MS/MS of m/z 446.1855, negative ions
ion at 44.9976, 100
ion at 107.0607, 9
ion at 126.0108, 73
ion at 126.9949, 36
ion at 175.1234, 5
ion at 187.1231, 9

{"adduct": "[M+HCOO]-", "candidate_formulas": "C14H30Cl2FN7O (0.0 ppm), C15H27F4N5OS (+0.1 ppm), C22H28ClN3O2 (+0.7 ppm), C18H29FN3O4P (-1.7 ppm), C12H25F6N5O3 (+2.8 ppm); 40 CHNOPSFCl formulas within 5 ppm", "formula": "C22H28ClN3O2", "fragments": "175.1234 C11H15N2-", "smiles": "Cc1cc(N2CCC(CNC(=O)C(C)(C)Oc3ccc(Cl)cc3)CC2)ccn1", "instrument": "Orbitrap ID-X", "collision_energy": "NCE 60"}
